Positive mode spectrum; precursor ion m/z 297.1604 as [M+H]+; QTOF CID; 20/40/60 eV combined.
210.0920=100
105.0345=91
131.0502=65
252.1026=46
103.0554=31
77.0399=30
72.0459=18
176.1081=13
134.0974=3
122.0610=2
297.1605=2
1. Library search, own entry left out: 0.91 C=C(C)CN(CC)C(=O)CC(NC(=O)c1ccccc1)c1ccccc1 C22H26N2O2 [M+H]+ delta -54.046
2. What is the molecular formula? C18H20N2O2
3. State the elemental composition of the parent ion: C18H21N2O2+
4. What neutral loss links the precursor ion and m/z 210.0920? C4H9NO
5. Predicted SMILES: CN(C)C(=O)CC(NC(=O)c1ccccc1)c1ccccc1
